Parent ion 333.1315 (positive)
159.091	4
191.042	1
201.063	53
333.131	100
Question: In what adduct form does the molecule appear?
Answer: [M+H]+
Question: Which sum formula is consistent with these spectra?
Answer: C17H15F3N4
Question: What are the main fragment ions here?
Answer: 201.063 C9H8F3N2+, 159.091 C10H11N2+
Question: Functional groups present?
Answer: benzene ring, pyridine, imidazole, trifluoromethyl
Question: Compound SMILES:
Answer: Cc1nc2ccccc2n1C1CN(c2cc(C(F)(F)F)ccn2)C1
Question: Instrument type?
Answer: Orbitrap ID-X
Question: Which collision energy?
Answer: NCE 20
